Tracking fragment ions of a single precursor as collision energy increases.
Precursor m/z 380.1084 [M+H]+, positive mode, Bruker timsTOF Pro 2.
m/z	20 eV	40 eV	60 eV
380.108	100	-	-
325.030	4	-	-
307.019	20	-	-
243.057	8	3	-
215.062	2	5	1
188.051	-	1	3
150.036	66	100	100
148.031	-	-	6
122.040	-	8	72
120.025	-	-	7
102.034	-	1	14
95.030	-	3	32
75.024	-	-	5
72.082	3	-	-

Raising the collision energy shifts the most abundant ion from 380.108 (C17H19FN3O4S+) to 150.036 (C8H5FNO+).
1. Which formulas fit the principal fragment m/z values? 307.019 C13H8FN2O4S+, 150.036 C8H5FNO+, 122.040 C7H5FN+, 102.034 C7H4N+
2. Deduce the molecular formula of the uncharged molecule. C17H18FN3O4S
3. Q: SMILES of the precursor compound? CCN(CC)S(=O)(=O)c1ccc(=O)n(Cc2nc3cc(F)ccc3o2)c1
4. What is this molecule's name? N,N-diethyl-1-[(5-fluoro-1,3-benzoxazol-2-yl)methyl]-6-oxo-1,6-dihydropyridine-3-sulfonamide
